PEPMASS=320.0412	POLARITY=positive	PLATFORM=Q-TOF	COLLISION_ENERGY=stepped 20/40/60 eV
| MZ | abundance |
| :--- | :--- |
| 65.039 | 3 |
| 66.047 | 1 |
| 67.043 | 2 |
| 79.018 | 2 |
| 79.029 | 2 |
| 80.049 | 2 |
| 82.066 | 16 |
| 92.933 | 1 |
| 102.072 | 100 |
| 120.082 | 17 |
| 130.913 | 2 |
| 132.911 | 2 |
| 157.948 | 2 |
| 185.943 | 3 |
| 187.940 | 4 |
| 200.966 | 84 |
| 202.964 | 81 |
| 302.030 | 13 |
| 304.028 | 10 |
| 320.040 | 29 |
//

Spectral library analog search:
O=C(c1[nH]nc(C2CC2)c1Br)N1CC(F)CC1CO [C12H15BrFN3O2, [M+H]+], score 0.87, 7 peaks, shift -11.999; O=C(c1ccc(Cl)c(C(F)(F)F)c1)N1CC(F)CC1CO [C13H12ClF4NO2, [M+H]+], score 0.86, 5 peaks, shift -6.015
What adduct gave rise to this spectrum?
[M+H]+
State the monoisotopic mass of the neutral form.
319.0332
What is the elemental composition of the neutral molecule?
C11H15BrFN3O2
MS2 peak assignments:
302.030 C11H14BrFN3O+, 120.082 C5H11FNO+, 102.072 C5H9FN+, 82.066 C5H8N+, 65.039 C5H5+
From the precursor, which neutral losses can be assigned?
H2O (water) to 302.030
DBE:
5
Elucidated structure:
CCc1n[nH]c(C(=O)N2CC(F)CC2CO)c1Br
